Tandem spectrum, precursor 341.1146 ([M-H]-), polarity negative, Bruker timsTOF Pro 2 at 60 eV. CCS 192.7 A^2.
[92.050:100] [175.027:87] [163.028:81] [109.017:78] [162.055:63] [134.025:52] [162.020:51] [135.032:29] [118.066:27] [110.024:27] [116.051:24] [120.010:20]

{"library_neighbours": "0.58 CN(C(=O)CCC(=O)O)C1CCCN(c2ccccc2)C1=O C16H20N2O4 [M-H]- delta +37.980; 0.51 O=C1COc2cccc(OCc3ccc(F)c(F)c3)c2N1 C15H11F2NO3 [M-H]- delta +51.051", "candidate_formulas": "C18H24ClFOS (-0.5 ppm), C18H18N2O5 (+0.9 ppm), C11H15F5N6O (-2.6 ppm); 79 CHNOPSFCl formulas within 10 ppm", "formula": "C18H18N2O5", "name": "5-[ethyl(2-oxo-1-phenylpyrrolidin-3-yl)carbamoyl]furan-2-carboxylic acid", "smiles": "OC(=O)c1ccc(C(=O)N(CC)C2CCN(c3ccccc3)C2=O)o1"}
